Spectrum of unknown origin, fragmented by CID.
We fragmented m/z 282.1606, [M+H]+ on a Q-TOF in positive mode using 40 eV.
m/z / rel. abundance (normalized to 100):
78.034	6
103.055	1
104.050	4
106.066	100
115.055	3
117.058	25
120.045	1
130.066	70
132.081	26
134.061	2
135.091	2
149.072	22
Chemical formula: C17H19N3O
Can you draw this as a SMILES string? O=C(NCCc1ccccn1)C1(c2ccncc2)CCC1
Common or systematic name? N-[2-(pyridin-2-yl)ethyl]-1-(pyridin-4-yl)cyclobutane-1-carboxamide
